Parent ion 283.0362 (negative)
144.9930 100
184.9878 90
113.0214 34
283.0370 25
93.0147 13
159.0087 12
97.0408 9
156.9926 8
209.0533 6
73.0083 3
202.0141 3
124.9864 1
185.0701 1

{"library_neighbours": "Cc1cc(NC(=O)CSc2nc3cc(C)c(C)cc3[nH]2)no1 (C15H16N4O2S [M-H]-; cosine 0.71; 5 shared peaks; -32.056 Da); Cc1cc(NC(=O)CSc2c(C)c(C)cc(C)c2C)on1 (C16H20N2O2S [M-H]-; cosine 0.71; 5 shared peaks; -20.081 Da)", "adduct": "[M-H]-", "candidate_formulas": "C12H10F2N2O2S (+1.3 ppm), C8H13ClF4O4 (-1.3 ppm), C10H15F2O3PS (-4.5 ppm), C9H8F4N2O4 (+5.1 ppm), C14H17ClS2 (-9.0 ppm); 52 CHNOPSFCl formulas within 10 ppm", "formula": "C12H10F2N2O2S", "rdbe": "8", "smiles": "Cc1cc(NC(=O)CSc2ccc(F)c(F)c2)on1", "instrument": "Bruker timsTOF Pro 2", "collision_energy": "stepped 20/40/60 eV", "ccs": "161.2"}
